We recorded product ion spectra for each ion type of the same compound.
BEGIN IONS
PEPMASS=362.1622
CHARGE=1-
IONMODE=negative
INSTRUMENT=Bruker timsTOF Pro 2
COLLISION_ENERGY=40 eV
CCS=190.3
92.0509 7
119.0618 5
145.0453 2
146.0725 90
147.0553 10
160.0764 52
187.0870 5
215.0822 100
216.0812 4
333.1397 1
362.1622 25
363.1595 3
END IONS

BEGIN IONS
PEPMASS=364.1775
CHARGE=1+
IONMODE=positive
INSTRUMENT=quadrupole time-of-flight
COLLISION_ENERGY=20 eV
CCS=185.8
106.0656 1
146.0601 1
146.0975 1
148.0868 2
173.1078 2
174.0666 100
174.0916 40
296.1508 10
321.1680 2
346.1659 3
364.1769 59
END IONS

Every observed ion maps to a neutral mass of 363.1695 from 362.1622 as [M-H]-, 363.1702 from 364.1775 as [M+H]+.
1. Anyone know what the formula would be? C20H21N5O2
2. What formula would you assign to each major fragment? from the [M-H]- precursor, 215.0822 C12H11N2O2-; 160.0764 C10H10NO-; 147.0553 C8H7N2O-; 146.0725 C8H8N3-; 92.0509 C6H6N-
3. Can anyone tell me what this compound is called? N-[(3-cyclopropaneamidophenyl)methyl]-1,3-dimethyl-1H-pyrazolo[3,4-b]pyridine-5-carboxamide
4. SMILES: n1c(C)c2cc(C(=O)NCc3cccc(NC(=O)C4CC4)c3)cnc2n1C
